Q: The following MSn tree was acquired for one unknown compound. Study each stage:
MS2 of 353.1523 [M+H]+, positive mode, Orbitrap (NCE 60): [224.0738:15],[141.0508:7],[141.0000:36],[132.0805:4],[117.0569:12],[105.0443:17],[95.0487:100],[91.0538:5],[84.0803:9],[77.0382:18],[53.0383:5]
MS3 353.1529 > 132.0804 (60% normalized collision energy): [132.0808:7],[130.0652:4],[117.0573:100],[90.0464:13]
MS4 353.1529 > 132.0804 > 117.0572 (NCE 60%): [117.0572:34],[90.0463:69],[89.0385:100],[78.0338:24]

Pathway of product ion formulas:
C17H25N2O4S+ -(C8H15NO4S)-> C9H10N+ -(CH3)-> C8H7N+
Determine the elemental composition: C17H24N2O4S
Structure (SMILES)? O=C(NCC1CCCO1)C1CCCCN1S(=O)(=O)c1ccccc1
